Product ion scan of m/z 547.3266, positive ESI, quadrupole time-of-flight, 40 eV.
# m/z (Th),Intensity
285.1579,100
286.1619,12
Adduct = [2M+Na]+
Neutral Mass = 262.1681
Formula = C15H22N2O2
Fragments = 285.1579 C15H22N2NaO2+
